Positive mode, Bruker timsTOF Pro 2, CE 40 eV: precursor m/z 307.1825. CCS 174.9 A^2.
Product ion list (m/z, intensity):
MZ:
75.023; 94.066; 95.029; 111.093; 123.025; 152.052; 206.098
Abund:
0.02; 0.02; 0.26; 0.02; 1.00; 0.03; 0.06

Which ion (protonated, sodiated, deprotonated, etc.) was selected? [M+H]+. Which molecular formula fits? C17H23FN2O2. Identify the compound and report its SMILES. CC(C)CNC(=O)C1CCN(C(=O)c2cccc(F)c2)CC1. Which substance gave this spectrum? 1-(3-fluorobenzoyl)-N-(2-methylpropyl)piperidine-4-carboxamide.
